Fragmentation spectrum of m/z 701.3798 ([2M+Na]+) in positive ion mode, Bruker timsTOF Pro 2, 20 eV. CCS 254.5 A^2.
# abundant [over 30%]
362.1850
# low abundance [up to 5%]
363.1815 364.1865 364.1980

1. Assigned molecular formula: C20H25N3O2
